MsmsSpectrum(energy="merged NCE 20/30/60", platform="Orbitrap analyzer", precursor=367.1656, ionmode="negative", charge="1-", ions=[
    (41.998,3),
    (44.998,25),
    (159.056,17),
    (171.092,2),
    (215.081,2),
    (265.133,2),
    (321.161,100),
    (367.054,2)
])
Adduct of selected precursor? [M+HCOO]-. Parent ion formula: C21H23N2O4-. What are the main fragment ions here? 321.161 C20H21N2O2-, 159.056 C9H7N2O-. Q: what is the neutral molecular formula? C20H22N2O2. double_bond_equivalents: 11. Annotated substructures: amide; lactam; benzene ring. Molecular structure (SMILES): Cc1cc(C)cc(C(=O)Nc2cccc(N3CCCCC3=O)c2)c1. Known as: 3,5-dimethyl-N-[3-(2-oxopiperidin-1-yl)phenyl]benzamide.
